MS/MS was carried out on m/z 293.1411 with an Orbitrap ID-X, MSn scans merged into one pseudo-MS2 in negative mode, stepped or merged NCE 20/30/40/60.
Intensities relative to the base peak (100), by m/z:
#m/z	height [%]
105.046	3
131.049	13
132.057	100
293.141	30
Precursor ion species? [M-H]-. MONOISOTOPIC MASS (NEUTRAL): 294.1481. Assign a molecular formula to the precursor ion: C17H17N4O-. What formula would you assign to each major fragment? 132.057 C7H6N3-; 131.049 C7H5N3-. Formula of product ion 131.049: C7H5N3-. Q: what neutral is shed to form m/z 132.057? C10H11NO. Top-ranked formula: C17H18N4O. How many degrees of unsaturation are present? 11. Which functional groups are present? urea, benzene ring, pyrazole. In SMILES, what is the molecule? CC(CNC(=O)Nc1ccc2[nH]ncc2c1)c1ccccc1.
